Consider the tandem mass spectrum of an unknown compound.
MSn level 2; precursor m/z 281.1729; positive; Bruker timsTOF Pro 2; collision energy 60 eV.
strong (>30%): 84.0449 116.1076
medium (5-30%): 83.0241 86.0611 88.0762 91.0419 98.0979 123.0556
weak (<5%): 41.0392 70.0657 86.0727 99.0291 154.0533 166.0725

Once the [M+H]+ adduct is accounted for, M = 281.1729 - 1.0073 = 280.1656 Da.
Searched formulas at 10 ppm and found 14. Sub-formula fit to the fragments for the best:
C10H25N4O3P -2.9 ppm, 88%
C12H20N6O2 +3.0 ppm, 98%
C7H18F2N10 -9.9 ppm, 87%
C12H20N6O2 explains the most fragment signal, so it is taken as the formula (+3.0 ppm, 6 rings plus double bonds).
Breaking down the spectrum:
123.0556 C6H7N2O+, loss of C6H14N4O
116.1076 C6H14NO+, loss of C6H7N5O
98.0979 C6H12N+, loss of C6H9N5O2
88.0762 C4H10NO+, loss of C8H11N5O
86.0611 C4H8NO+, loss of C8H13N5O
84.0449 C4H6NO+, loss of C8H15N5O
83.0241 C3H3N2O+, loss of C9H18N4O
Proposed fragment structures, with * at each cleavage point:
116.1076 *N1CCCOCC1C
Matched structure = N-[(1-cyclopropyl-1H-1,2,3,4-tetrazol-5-yl)methyl]-3-methyl-1,4-oxazepane-4-carboxamide, C12H20N6O2, CC1COCCCN1C(=O)NCc1nnnn1C1CC1
